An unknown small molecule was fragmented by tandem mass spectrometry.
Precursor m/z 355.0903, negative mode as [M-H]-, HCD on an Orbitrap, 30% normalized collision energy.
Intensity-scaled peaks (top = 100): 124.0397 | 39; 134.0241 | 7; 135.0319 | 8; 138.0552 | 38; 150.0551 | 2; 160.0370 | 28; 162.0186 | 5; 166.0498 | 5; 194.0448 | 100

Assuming [M-H]-, what neutral mass results? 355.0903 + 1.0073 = 356.0976 Da.
Mass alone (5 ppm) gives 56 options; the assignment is C16H15F3N2O4, error -2.3 ppm, RDBE 9.
Fragment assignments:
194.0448 C9H8NO4-, loss of C7H6F3N
166.0498 C8H8NO3-, loss of C8H6F3NO
160.0370 C7H5F3N-, loss of C9H9NO4
138.0552 C7H8NO2-, loss of C9H6F3NO2
135.0319 C7H5NO2-, loss of C9H9F3NO2
134.0241 C7H4NO2-, loss of C9H10F3NO2
124.0397 C6H6NO2-, loss of C10H8F3NO2
Fragmentation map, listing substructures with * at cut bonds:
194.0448 *C(=O)Cn1cc(OC)c(=O)cc1CO
166.0498 *Cn1cc(OC)c(=O)cc1CO
160.0370 *Nc1cccc(C(F)(F)F)c1
Identified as c1c(CO)n(CC(=O)Nc2cccc(C(F)(F)F)c2)cc(OC)c1=O (molecular formula C16H15F3N2O4).
Positional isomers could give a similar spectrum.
